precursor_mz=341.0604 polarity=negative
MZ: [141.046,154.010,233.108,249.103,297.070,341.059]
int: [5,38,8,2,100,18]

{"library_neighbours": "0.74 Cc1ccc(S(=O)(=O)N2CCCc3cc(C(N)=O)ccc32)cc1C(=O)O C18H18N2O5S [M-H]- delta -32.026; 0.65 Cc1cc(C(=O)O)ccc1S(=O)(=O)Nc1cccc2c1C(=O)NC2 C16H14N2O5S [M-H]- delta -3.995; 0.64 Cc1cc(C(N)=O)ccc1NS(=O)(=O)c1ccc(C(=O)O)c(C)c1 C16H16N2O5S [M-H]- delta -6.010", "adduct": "[M-H]-", "neutral_mass": "342.0674", "candidate_formulas": "C9H16ClFN6O3S (-0.1 ppm), C17H14N2O4S (+0.7 ppm), C13H18F3O3PS (+3.0 ppm), C14H21ClF2OS2 (-4.0 ppm), C14H15ClF4O3 (+9.0 ppm); 111 CHNOPSFCl formulas within 10 ppm", "formula": "C17H14N2O4S", "fragments": "297.070 C16H13N2O2S-; 154.010 C7H6O2S-; 141.046 C9H5N2-", "neutral_losses": "CO2 (carbon dioxide) to 297.070", "groups": "carboxylic acid, aniline nitrogen, nitrile, sulfonamide, benzene ring", "smiles": "Cc1cc(S(=O)(=O)N2CCc3ccc(C#N)cc32)ccc1C(=O)O", "instrument": "Bruker timsTOF Pro 2", "collision_energy": "20 eV", "ccs": "179.4"}
